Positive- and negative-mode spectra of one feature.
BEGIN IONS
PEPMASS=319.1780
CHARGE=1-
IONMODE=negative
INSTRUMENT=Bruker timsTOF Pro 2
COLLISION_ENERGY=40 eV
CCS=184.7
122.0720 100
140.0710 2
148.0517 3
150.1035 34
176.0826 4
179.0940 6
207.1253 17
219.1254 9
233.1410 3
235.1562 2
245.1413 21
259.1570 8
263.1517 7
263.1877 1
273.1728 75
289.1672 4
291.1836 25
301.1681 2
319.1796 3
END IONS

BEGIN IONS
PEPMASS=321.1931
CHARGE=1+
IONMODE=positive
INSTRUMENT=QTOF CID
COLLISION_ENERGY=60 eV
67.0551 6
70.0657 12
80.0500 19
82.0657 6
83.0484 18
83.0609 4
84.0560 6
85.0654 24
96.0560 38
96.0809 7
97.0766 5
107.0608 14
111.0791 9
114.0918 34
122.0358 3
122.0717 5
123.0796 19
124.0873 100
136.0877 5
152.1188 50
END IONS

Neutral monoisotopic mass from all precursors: 320.1853 from 319.1780 as [M-H]-, 320.1858 from 321.1931 as [M+H]+.
Formula	C16H24N4O3
Fragments	from the [M-H]- precursor, 291.1836 C15H23N4O2-; 273.1728 C15H21N4O-; 245.1413 C13H17N4O-; 150.1035 C8H12N3-; 122.0720 C6H8N3-
Smiles	CCn1nc(NC(=O)CN2CCCCC(O)C2=O)cc1C1CC1
